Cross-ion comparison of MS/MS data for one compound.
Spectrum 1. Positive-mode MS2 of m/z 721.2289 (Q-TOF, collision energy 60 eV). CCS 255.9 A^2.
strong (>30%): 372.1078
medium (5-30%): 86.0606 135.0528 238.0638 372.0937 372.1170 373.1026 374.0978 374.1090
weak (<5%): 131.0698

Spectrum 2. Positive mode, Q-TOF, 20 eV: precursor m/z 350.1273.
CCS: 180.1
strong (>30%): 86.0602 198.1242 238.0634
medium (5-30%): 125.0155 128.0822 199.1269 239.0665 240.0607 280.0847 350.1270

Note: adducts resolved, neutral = 349.1198 from 721.2289 as [2M+Na]+; 349.1200 from 350.1273 as [M+H]+.
State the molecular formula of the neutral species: C17H20ClN3O3. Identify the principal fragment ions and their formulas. from the [M+H]+ precursor, 280.0847 C13H15ClN3O2+, 238.0634 C12H13ClNO2+, 198.1242 C9H16N3O2+, 125.0155 C7H6Cl+, 86.0602 C4H8NO+. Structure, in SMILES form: o1nc(C2COCCN2C(=O)Cc2cccc(Cl)c2)nc1C(C)C.
